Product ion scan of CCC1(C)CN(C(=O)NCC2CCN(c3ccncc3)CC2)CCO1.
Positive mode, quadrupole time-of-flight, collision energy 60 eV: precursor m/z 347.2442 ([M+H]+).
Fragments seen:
79.0431 ... 3%
80.0505 ... 3%
93.0584 ... 2%
107.0625 ... 10%
108.0693 ... 10%
120.0704 ... 9%
133.0773 ... 7%
147.0927 ... 4%
161.1083 ... 9%
175.1242 ... 6%
218.1301 ... 100%
Ion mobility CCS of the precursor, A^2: 194.2
